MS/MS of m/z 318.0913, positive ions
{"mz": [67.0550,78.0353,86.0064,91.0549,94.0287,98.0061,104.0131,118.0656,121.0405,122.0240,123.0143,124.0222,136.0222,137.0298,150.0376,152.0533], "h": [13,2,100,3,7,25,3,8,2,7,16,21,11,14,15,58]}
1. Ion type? [M+H]+
2. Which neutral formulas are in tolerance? C15H12F5NO (+0.4 ppm), C15H15N3O3S (+1.9 ppm), C14H20ClNO3S (-3.8 ppm), C12H13F2N3O5 (+5.4 ppm), C10H21FNO5PS (-6.9 ppm); 59 CHNOPSFCl formulas within 10 ppm
3. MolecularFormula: C15H15N3O3S
4. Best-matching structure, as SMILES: O=C(O)c1cccc(C(=O)NC2(c3nccs3)CCCC2)n1
5. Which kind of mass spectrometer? Bruker timsTOF Pro 2
6. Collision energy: 60 eV
